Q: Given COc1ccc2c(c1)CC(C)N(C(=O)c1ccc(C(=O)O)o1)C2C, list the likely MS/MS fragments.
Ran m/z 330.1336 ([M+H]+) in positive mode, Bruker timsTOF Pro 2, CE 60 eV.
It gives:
mz_values = [160.0882, 159.0805, 146.0714, 145.0650, 144.0573, 139.0030, 135.0806, 131.0495, 129.0701, 128.0624, 127.0545, 121.0652, 117.0703, 115.0546, 107.0494, 105.0700, 103.0548, 95.0133, 91.0548, 77.0394];
intensity_values = [15, 10, 17, 34, 4, 100, 4, 24, 13, 14, 7, 54, 23, 18, 4, 8, 17, 54, 42, 13];
annotation = ["C11H12O+", "C11H11O+", "C10H10O+", "C10H9O+", "C10H8O+", "C6H3O4+", "C9H11O+", "C9H7O+", "C10H9+", "C10H8+", "C10H7+", "C8H9O+", "C9H9+", "C9H7+", "C7H7O+", "C8H9+", "C8H7+", "C5H3O2+", "C7H7+", "C6H5+"]
